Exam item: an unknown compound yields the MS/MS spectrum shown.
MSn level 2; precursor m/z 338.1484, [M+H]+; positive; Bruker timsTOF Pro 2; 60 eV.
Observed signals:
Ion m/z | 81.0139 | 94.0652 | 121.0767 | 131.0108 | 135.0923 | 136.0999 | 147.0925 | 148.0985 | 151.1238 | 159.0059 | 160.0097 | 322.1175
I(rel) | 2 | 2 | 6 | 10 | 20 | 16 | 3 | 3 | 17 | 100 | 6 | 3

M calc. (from [M+H]+): 338.1484 - 1.0073 = 337.1411 Da
Neutral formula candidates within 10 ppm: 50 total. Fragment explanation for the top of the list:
C14H19F4N3O2 -0.6 ppm, 100%
C17H18F3N3O +2.7 ppm, 100%
C9H17F2N9O3 -3.3 ppm, 100%
Fragment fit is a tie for C17H18F3N3O and C14H19F4N3O2. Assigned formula C17H18F3N3O (+2.7 ppm, RDBE 9).
What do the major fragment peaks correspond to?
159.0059 C7H2F3O+, loss of C10H17N3
136.0999 C8H12N2+, loss of C9H7F3NO
131.0108 C6H2F3+, loss of C11H17N3O
Structural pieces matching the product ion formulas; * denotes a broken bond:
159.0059 *C(=O)c1c(F)cc(F)cc1F
131.0108 *c1c(F)cc(F)cc1F
The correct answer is 1-methyl-2-(propan-2-yl)-5-(2,4,6-trifluorobenzoyl)-1H,4H,5H,6H,7H-imidazo[4,5-c]pyridine, C17H18F3N3O, SMILES CC(C)c1nc2c(n1C)CCN(C(=O)c1c(F)cc(F)cc1F)C2.
